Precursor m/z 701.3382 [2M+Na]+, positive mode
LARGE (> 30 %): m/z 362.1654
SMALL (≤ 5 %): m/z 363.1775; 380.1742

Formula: C20H22FN3O
Precursor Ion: C40H44F2N6NaO2+
Instrument: Bruker timsTOF Pro 2
Collision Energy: stepped 20/40/60 eV
Ccs: 260.6
